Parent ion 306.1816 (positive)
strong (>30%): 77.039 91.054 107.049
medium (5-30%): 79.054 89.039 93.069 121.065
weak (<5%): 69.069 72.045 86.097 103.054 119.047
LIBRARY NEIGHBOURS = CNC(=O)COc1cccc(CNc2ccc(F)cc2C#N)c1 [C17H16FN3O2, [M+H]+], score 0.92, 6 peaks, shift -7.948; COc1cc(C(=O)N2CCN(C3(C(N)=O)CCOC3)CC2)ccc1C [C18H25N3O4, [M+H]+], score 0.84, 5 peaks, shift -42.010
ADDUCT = [M+H]+
FORMULA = C16H23N3O3
RDBE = 7
SMILES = CNC(=O)COc1cccc(CNC(=O)NCC2CC2C)c1
NAME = N-methyl-2-{3-[({[(2-methylcyclopropyl)methyl]carbamoyl}amino)methyl]phenoxy}acetamide
INSTRUMENT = Bruker timsTOF Pro 2
COLLISION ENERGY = 60 eV
CCS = 169.3
